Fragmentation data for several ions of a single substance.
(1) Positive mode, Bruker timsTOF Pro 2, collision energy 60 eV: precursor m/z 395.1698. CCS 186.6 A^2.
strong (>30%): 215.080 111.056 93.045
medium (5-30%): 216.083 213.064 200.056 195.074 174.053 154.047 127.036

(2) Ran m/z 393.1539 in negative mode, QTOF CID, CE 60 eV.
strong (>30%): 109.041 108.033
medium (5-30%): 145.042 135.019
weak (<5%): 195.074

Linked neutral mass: 394.1625 from 395.1698 as [M+H]+; 394.1612 from 393.1539 as [M-H]-
Formula	C19H21F3N4O2
Fragments	from the [M+H]+ precursor, 215.080 C10H10F3N2+, 200.056 C9H7F3N2+, 174.053 C8H7F3N+, 111.056 C5H7N2O+, 93.045 C5H5N2+
Smiles	c1(OC(C)C)ncccc1NC(=O)C1CCc2nc(C)nc(C(F)(F)F)c2C1
Name	2-methyl-N-[2-(propan-2-yloxy)pyridin-3-yl]-4-(trifluoromethyl)-5,6,7,8-tetrahydroquinazoline-6-carboxamide
